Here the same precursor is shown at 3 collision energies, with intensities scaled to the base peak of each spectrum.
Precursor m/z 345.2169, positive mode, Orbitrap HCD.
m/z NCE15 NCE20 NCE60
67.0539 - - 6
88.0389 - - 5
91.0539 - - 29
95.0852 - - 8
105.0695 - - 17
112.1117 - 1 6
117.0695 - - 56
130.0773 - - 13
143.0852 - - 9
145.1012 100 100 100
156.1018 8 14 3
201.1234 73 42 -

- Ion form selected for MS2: [M+H]+
- Annotate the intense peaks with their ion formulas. 201.1234 C9H17N2O3+; 156.1018 C8H14NO2+; 145.1012 C11H13+; 130.0773 C10H10+; 117.0695 C9H9+; 105.0695 C8H9+; 91.0539 C7H7+
- Anyone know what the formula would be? C20H28N2O3
- Any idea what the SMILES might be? CC1CC(CO)CN(C(=O)C(=O)NC2CC(C)(C)c3ccccc32)C1
